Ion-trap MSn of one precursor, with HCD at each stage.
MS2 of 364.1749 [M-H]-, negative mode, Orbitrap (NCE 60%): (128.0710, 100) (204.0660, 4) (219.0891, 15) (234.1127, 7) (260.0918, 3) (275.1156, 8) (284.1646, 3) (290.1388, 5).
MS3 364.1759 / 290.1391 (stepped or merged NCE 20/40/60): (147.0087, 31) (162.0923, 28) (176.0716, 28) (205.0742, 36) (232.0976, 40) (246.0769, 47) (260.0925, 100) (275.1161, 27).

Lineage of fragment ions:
C19H26NO6-, minus C3H6O2 gives C16H20NO4-
Identify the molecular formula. C19H27NO6
Give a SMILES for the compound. CCC(C(=O)N1CCCCC1C(=O)O)c1cc(OC)c(OC)c(OC)c1
